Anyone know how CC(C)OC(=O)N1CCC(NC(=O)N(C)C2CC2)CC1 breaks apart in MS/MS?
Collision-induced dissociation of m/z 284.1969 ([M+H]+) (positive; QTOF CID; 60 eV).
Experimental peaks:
- tall: 72.0813 [C4H10N+], 84.0809 [C5H10N+]
- medium: 82.0652 [C5H8N+], 99.0552 [C4H7N2O+], 127.0874 [C6H11N2O+]
- short: 70.0652 [C4H8N+]
